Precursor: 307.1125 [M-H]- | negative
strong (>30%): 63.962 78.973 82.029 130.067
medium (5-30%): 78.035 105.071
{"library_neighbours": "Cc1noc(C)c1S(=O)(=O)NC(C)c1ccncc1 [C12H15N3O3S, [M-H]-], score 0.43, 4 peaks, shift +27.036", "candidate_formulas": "C15H20N2O3S (+1.0 ppm), C10H15F3N6O2 (-3.5 ppm), C11H19F2N4O2P (-5.2 ppm), C7H19ClF2N6O3 (+7.3 ppm); 43 CHNOPSFCl formulas within 10 ppm", "formula": "C15H20N2O3S", "fragments": "130.067 C9H8N-, 105.071 C8H9-, 82.029 C4H4NO-, 78.973 HNO2S-, 78.035 C5H4N-, 63.962 O2S-", "smiles": "c1(C)cccc(C)c1C(C)NS(=O)(=O)Cc1cc(C)on1", "instrument": "Bruker timsTOF Pro 2", "collision_energy": "60 eV", "ccs": "170.5"}
